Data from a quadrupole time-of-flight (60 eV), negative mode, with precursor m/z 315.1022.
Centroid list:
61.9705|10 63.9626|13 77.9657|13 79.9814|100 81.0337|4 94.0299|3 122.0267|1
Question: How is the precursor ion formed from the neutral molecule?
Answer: [M-H]-
Question: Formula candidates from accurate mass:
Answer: C11H14F2N6O3 (-0.2 ppm), C13H20N2O5S (+0.6 ppm), C19H15F3O (+6.3 ppm), C12H21N4O2PS (-8.9 ppm), C13H21ClN4OS (-9.4 ppm); 63 CHNOPSFCl formulas within 10 ppm
Question: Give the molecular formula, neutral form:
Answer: C13H20N2O5S
Question: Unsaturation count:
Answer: 5
Question: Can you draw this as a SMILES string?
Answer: CCC1(NC(=O)c2cc(S(N)(=O)=O)c(C)o2)CCOCC1
